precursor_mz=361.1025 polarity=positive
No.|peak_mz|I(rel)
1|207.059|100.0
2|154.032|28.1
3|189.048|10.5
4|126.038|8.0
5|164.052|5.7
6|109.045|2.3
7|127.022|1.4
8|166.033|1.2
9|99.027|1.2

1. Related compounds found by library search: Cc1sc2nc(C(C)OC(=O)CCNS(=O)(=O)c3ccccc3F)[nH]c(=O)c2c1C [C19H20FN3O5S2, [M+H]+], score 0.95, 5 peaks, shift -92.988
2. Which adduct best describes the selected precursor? [M+H]+
3. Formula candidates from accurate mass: C10H19ClF2N6O2S (+1.5 ppm), C18H17FN2O3S (+2.3 ppm), C14H19ClFN4O2P (+9.5 ppm); 124 CHNOPSFCl formulas within 10 ppm
4. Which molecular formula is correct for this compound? C18H17FN2O3S
5. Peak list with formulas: 207.059 C10H11N2OS+; 189.048 C10H9N2S+
6. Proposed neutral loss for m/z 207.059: C8H7FO2
7. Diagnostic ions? 109.045 = fluorobenzyl
8. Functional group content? ester; benzene ring; thiophene; pyrimidine; aryl fluoride
9. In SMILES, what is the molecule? Cc1sc2nc(C(C)OC(=O)Cc3ccc(F)cc3)[nH]c(=O)c2c1C
10. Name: 1-{5,6-dimethyl-4-oxo-3H,4H-thieno[2,3-d]pyrimidin-2-yl}ethyl 2-(4-fluorophenyl)acetate
11. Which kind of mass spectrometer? Bruker timsTOF Pro 2
12. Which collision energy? 40 eV
13. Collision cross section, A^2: 256.1
